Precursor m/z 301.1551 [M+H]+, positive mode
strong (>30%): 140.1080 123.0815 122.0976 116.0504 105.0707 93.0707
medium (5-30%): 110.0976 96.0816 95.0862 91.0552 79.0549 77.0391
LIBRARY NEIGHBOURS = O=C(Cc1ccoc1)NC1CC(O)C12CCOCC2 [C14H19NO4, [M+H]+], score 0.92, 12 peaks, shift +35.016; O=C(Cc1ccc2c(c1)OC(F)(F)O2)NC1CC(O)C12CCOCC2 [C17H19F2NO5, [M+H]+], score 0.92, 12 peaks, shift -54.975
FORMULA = C17H20N2O3
SMILES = N#Cc1cccc(CC(=O)NC2CC(O)C23CCOCC3)c1
INSTRUMENT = Bruker timsTOF Pro 2
COLLISION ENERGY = 40 eV
CCS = 173.2
